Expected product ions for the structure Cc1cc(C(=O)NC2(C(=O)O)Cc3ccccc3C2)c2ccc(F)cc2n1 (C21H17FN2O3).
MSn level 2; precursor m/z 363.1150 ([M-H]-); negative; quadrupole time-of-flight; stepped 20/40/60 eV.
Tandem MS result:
strong (>30%): 160.057 319.126 363.116
medium (5-30%): 115.056 130.066 140.051 158.061 203.064 276.119 304.102
weak (<5%): 159.045 186.059 274.104 291.130 317.111
Collision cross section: 192.4
